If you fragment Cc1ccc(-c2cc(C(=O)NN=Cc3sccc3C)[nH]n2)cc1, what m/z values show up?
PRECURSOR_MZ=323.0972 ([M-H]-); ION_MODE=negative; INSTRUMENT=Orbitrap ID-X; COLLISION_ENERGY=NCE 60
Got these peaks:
pic 41.998 / 100; pic 65.014 / 21; pic 129.070 / 3; pic 157.076 / 58; pic 182.072 / 7
